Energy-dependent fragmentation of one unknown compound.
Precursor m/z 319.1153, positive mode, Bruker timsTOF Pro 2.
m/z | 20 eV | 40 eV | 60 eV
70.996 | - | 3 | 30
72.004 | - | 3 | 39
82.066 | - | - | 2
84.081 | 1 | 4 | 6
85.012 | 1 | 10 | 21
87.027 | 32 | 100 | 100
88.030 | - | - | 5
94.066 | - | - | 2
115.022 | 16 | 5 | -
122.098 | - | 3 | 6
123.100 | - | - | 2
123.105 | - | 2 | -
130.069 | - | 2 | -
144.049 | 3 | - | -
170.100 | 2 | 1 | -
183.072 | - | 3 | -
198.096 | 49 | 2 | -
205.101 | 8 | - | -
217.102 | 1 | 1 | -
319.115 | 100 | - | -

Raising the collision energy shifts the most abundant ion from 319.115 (C13H23N2O3S2+) to 87.027 (C4H7S+).
{"adduct": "[M+H]+", "formula": "C13H22N2O3S2", "smiles": "CSC1(C(=O)N2CCCC(N3CCCS3(=O)=O)C2)CC1"}
